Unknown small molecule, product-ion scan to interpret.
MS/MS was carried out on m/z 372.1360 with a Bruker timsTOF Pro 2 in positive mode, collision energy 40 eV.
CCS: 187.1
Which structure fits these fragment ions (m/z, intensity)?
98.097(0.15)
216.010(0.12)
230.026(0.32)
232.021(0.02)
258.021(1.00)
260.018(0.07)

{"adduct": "[M+H]+", "formula": "C17H20F3N3OS", "smiles": "CC1CC(N)CCN1C(=O)CCc1nc2cc(C(F)(F)F)ccc2s1", "name": "1-(4-amino-2-methylpiperidin-1-yl)-3-[5-(trifluoromethyl)-1,3-benzothiazol-2-yl]propan-1-one"}
